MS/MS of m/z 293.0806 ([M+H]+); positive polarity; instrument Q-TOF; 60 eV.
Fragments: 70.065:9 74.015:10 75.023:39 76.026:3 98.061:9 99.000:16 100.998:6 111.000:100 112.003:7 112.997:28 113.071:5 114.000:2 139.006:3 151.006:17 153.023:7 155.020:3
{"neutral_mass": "292.0727", "precursor_ion": "C13H14ClN4O2+", "fragments": "151.006 C7H4ClN2+, 111.000 C6H4Cl+, 75.023 C6H3+", "diagnostic_ions": "70.065 = pyrrolinium (proline/pyrrolidine immonium)", "formula": "C13H13ClN4O2", "rdbe": "9", "groups": "lactam, benzene ring, aryl chloride", "smiles": "C1(=O)C(Nc2nc(-c3ccc(Cl)cc3)no2)CCN1C", "name": "3-{[3-(4-chlorophenyl)-1,2,4-oxadiazol-5-yl]amino}-1-methylpyrrolidin-2-one"}
